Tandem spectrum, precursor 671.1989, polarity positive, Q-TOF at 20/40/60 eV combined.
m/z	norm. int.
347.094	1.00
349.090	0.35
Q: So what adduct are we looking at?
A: [2M+Na]+
Q: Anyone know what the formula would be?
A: C16H18ClFN2O2
